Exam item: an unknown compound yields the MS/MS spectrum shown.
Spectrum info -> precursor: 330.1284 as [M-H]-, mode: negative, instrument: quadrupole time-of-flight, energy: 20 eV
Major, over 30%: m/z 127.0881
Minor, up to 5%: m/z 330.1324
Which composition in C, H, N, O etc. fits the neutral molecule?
C17H21N3O2S
Structure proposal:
CNC(=O)C1CCCN1C(=O)NCCc1csc2ccccc12
